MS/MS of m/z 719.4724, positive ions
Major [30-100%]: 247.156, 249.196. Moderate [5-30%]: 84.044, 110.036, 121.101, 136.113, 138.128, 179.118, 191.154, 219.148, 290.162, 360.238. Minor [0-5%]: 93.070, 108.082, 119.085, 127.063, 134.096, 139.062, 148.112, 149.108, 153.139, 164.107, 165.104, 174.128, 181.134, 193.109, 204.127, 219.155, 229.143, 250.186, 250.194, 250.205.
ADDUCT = [2M+H]+
FORMULA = C19H29N5O2
FRAGMENTS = 249.196 C15H25N2O+, 247.156 C13H19N4O+, 191.154 C12H19N2+, 138.128 C9H16N+, 136.113 C9H14N+
RDBE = 8
SMILES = Cc1n[nH]nc1C(=O)N1CCCC2C(NC(=O)CC3(C)CC3)C(C)(C)C21
INSTRUMENT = Bruker timsTOF Pro 2
COLLISION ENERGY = 60 eV
CCS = 277.0
